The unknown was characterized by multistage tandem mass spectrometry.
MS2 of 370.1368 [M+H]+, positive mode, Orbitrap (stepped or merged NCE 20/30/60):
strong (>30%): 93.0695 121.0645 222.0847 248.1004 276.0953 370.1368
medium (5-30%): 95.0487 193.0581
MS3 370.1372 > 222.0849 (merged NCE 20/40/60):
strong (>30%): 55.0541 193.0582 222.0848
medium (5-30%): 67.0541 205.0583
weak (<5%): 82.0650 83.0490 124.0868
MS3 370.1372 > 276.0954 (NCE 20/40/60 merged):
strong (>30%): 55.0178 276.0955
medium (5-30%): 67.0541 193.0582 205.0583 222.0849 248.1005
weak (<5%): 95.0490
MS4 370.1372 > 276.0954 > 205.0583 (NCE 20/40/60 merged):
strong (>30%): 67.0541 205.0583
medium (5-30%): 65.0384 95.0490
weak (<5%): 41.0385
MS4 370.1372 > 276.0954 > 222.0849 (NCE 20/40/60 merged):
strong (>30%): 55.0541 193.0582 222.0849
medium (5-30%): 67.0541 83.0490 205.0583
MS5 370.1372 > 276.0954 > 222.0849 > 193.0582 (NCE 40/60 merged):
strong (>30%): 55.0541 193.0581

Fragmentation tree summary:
C17H19F3N3O3+ -(C9H8O2)-> C8H11F3N3O+
C17H19F3N3O3+ -(C6H6O)-> C11H13F3N3O2+ -(C3H5NO)-> C8H8F3N2O+
C17H19F3N3O3+ -(C6H6O)-> C11H13F3N3O2+ -(C3H2O)-> C8H11F3N3O+ -(CH3N)-> C7H8F3N2O+
1. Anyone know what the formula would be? C17H18F3N3O3
2. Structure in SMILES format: c1ccccc1OC(C)C(=O)N1CCCC(c2nnc(C(F)(F)F)o2)C1
